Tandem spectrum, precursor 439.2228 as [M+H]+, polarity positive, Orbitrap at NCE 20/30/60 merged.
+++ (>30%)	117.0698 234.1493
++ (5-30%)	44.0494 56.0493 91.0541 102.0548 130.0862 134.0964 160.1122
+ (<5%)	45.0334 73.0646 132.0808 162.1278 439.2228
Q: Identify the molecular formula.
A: C25H30N2O5
Q: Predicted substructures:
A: carboxylic acid, ester, amide, secondary amine, benzene ring
Q: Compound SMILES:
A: CCOC(=O)C(CCc1ccccc1)NC(C)C(=O)N1Cc2ccccc2CC1C(=O)O
Q: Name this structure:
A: quinapril
